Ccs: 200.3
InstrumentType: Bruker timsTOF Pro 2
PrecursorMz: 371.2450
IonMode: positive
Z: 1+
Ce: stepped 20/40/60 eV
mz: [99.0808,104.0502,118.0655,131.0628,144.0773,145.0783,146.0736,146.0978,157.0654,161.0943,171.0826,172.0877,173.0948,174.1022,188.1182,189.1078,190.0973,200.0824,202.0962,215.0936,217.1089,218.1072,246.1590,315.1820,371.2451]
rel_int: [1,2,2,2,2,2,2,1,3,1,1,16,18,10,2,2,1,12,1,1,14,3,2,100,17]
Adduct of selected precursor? [M+H]+
Best-fit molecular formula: C21H30N4O2
Can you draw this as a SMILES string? Cc1nn(C(C)(C)C)c2nc(C3CC3)cc(C(=O)NC(C)C3CCCO3)c12
